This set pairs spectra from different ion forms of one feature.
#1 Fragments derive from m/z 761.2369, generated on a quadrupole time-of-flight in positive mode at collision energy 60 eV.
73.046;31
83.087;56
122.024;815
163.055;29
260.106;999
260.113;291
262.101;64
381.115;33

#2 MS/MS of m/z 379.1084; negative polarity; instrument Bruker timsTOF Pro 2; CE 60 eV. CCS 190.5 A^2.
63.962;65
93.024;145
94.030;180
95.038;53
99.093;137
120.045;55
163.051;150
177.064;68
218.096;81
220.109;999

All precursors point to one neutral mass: 380.1148 from 761.2369 as [2M+H]+; 380.1157 from 379.1084 as [M-H]-.
- Molecular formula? C16H20N4O5S
- Assign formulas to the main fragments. from the [M-H]- precursor, 220.109 C11H14N3O2-; 218.096 C8H16N3O2S-; 163.051 C8H7N2O2-; 99.093 C5H11N2-; 94.030 C5H4NO-
- Which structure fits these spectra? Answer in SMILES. Cc1noc(C)c1S(=O)(=O)N1CCCN(C(=O)c2ccc(O)nc2)CC1
